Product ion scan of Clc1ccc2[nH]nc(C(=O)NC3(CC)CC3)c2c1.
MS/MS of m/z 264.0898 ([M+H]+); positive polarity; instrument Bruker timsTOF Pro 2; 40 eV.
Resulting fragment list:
strong (>30%): 179.002 [C8H4ClN2O+] 123.995
medium (5-30%): 151.007 [C7H4ClN2+] 123.000 86.097 [C5H12N+]
weak (<5%): 116.038 [C7H4N2+]
Collision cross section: 160.1
